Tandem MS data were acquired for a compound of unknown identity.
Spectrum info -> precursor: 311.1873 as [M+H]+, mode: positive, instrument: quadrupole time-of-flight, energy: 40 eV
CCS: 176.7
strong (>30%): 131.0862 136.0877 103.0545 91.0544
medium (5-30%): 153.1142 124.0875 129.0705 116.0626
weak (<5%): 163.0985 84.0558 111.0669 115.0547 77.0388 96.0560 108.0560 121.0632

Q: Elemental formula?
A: C18H22N4O
Q: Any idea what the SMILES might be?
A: O=C(NCCc1nncn1C1CC1)C1(c2ccccc2)CCC1
